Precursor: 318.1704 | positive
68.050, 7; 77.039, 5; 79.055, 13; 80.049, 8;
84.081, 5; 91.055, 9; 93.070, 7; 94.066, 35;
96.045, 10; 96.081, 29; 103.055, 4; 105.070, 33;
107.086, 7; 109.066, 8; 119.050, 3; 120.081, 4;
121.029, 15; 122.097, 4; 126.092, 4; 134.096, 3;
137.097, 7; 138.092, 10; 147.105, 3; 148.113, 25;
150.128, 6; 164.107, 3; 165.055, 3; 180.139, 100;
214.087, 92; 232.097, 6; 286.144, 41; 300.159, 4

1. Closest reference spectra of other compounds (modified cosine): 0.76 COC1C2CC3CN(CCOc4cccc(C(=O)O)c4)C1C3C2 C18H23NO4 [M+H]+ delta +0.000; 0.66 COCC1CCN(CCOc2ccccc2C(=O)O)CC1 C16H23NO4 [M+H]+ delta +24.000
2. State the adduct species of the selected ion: [M+H]+
3. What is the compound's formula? C18H23NO4
4. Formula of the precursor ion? C18H24NO4+
5. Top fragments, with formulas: 286.144 C17H20NO3+; 214.087 C13H12NO2+; 180.139 C11H18NO+; 148.113 C10H14N+; 138.092 C8H12NO+; 121.029 C7H5O2+; 105.070 C8H9+; 79.055 C6H7+
6. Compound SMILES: COC1C2CC3CN(CCOc4ccccc4C(=O)O)C1C3C2
7. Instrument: Bruker timsTOF Pro 2
8. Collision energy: 40 eV
9. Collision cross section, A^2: 168.4
